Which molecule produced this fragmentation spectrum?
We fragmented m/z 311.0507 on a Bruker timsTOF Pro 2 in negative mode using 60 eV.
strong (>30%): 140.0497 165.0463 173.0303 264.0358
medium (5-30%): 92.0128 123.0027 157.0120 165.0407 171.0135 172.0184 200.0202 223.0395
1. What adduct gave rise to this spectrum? [M-H]-
2. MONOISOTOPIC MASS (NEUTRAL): 312.0569
3. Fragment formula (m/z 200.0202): C11H6NOS-
4. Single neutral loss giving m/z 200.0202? C5H5NO2
5. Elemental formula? C16H12N2O3S
6. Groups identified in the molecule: amide, benzene ring, furan, thiophene
7. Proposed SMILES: NC(=O)c1cc(-c2ccccc2)sc1NC(=O)c1ccoc1
